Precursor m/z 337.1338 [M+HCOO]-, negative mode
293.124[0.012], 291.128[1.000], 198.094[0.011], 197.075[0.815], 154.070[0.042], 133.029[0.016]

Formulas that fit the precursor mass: C14H20N4OS (-0.6 ppm), C12H22FN2O3P (+1.3 ppm), C11H18F2N4O3 (+3.1 ppm), C14H17FN4O2 (+7.0 ppm); 24 CHNOPSFCl formulas within 10 ppm
Deduce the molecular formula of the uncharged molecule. C14H20N4OS
Identify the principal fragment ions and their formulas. 291.128 C14H19N4OS-; 197.075 C9H13N2OS-; 154.070 C8H12NS-
What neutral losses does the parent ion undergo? CH2O2 (formic acid from the adduct) to 291.128
Q: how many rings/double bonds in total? 7
Putative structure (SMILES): C(NC(=O)NC(C)c1cc(C)sc1C)c1c[nH]nc1C
Instrument: Bruker timsTOF Pro 2
CE: stepped 20/40/60 eV
CCS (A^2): 261.7
